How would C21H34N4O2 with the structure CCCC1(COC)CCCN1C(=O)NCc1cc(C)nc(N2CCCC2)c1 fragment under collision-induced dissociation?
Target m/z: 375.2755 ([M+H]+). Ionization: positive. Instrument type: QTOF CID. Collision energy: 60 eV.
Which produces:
INTENSE: [176.0828 [C9H10N3O+], 216.1138 [C12H14N3O+], 218.1294 [C12H16N3O+]]
MODERATE: [147.0560 [C8H7N2O+], 176.1314 [C11H16N2+]]
FAINT: [119.0610 [C7H7N2+], 134.0843 [C8H10N2+], 164.0825 [C8H10N3O+]]
